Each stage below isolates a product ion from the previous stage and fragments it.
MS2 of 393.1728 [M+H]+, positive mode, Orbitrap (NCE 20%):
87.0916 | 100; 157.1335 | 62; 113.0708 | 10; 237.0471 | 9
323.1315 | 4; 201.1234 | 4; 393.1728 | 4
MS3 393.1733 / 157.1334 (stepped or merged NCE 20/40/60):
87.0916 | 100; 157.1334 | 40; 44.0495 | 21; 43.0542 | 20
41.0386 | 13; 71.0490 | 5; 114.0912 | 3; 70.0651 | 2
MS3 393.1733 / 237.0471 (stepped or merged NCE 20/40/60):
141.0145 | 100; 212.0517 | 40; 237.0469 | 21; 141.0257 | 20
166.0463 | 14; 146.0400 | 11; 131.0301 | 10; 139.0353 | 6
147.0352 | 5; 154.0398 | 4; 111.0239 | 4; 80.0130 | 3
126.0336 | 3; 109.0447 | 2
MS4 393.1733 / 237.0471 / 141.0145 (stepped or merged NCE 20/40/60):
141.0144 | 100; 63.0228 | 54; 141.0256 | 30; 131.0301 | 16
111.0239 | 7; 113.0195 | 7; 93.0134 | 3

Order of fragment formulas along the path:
C19H23F2N4O3+, minus C11H6F2N2O2 gives C8H17N2O+
C19H23F2N4O3+, minus C8H16N2O gives C11H7F2N2O2+
Formula: C19H22F2N4O3
Smiles: CC(C)C(=O)N1CCN(C(=O)NCc2cc(-c3ccc(F)cc3F)on2)CC1
